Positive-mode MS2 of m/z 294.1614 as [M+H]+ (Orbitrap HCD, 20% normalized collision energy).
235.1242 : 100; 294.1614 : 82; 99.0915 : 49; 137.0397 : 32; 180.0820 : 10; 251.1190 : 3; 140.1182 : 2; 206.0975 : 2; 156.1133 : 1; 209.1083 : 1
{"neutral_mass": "293.1540", "candidate_formulas": "C15H20FN3O2 (+0.6 ppm), C8H20FN9S (-1.8 ppm), C17H24ClNO (-1.8 ppm), C12H21F2N3O3 (-3.3 ppm), C18H19N3O (+4.5 ppm); 7 CHNOPSFCl formulas within 5 ppm", "formula": "C15H20FN3O2", "fragments": "251.1190 C13H16FN2O2+, 235.1242 C13H16FN2O+, 180.0820 C10H11FNO+, 137.0397 C8H6FO+, 99.0915 C5H11N2+", "groups": "amide; tertiary amine; benzene ring; piperazine; aryl fluoride", "smiles": "CNC(=O)CN1CCN(C(=O)c2cc(C)ccc2F)CC1"}
